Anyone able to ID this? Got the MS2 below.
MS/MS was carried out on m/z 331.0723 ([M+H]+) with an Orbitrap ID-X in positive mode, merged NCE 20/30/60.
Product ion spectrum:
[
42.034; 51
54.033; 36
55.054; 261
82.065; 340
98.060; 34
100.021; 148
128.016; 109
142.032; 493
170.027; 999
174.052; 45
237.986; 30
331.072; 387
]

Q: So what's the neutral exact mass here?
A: 330.0650
Q: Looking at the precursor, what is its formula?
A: C14H14F3N2O2S+
Q: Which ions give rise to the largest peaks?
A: 170.027 C7H8NO2S+; 142.032 C6H8NOS+; 100.021 C4H6NS+
Q: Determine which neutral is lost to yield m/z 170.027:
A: C7H6F3N
Q: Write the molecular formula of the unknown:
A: C14H13F3N2O2S
Q: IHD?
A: 8
Q: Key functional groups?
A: amide; thioether; benzene ring; trifluoromethyl
Q: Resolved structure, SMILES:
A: Cc1nc(SCC(=O)Nc2cccc(C(F)(F)F)c2)oc1C
Q: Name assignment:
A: 2-[(4,5-dimethyl-1,3-oxazol-2-yl)sulfanyl]-N-[3-(trifluoromethyl)phenyl]acetamide
